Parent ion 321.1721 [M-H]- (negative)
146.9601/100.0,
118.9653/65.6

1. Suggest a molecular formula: C19H22N4O
2. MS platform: Orbitrap ID-X
3. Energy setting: NCE 60%
